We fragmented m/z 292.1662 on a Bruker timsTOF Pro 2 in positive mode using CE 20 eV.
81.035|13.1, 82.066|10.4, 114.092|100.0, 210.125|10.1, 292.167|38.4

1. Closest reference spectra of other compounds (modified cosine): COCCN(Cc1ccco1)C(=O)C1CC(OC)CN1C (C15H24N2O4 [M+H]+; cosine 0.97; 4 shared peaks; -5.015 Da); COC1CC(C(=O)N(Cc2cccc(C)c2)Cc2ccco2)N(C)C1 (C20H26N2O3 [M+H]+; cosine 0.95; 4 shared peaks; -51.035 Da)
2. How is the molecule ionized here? [M+H]+
3. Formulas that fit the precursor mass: C15H21N3O3 (+2.2 ppm), C13H18FN7 (-6.3 ppm), C10H21F4N3O2 (+6.6 ppm); 14 CHNOPSFCl formulas within 10 ppm
4. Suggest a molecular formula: C15H21N3O3
5. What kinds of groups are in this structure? amide, methoxy, tertiary amine, nitrile, pyrrolidine, furan
6. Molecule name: (2S,4S)-N-(2-cyanoethyl)-N-[(furan-2-yl)methyl]-4-methoxy-1-methylpyrrolidine-2-carboxamide
7. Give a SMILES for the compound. COC1CC(C(=O)N(CCC#N)Cc2ccco2)N(C)C1
